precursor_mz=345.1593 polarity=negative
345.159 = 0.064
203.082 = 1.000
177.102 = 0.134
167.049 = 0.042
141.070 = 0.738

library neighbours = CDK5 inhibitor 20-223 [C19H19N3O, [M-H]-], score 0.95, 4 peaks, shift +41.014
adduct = [M-H]-
formula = C22H22N2O2
precursor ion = C22H21N2O2-
groups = amide, benzene ring
smiles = CC(C)C(=O)Nc1cccc(NC(=O)Cc2cccc3ccccc23)c1
instrument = Orbitrap ID-X
collision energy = NCE 30
